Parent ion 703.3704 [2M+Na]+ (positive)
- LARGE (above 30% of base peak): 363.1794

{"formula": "C19H24N4O2", "fragments": "363.1794 C19H24N4NaO2+", "rdbe": "10", "instrument": "Bruker timsTOF Pro 2", "collision_energy": "40 eV", "ccs": "274.7"}
